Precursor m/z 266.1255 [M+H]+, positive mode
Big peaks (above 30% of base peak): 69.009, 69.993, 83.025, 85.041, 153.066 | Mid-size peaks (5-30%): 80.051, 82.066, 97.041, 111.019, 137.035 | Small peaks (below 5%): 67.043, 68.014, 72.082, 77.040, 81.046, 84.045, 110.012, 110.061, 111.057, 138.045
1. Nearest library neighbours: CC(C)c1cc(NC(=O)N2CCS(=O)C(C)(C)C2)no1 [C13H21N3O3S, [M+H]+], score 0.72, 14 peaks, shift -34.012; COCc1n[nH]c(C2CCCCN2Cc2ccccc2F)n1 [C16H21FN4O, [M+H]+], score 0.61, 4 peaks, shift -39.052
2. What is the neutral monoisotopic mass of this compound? 265.1175
3. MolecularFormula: C11H15N5O3
4. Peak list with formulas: 153.066 C7H9N2O2+; 137.035 C6H5N2O2+; 111.019 C4H3N2O2+; 97.041 C4H5N2O+; 85.041 C3H5N2O+; 83.025 C3H3N2O+; 82.066 C5H8N+; 69.009 C2HN2O+
5. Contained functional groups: urea
6. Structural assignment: Cc1noc(CNC(=O)Nc2cc(C(C)C)on2)n1
7. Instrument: Bruker timsTOF Pro 2
8. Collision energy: 60 eV
9. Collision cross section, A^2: 161.9
